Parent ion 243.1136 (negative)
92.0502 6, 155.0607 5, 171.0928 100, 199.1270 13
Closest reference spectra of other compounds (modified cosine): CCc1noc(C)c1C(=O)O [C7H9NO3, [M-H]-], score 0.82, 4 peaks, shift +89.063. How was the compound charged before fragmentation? [M-H]-. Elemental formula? C14H16N2O2. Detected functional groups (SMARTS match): carboxylic acid; benzene ring; pyrazole. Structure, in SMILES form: CCCc1c(C(=O)O)cnn1-c1ccccc1C. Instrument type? Bruker timsTOF Pro 2. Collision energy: 20 eV. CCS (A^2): 162.7.
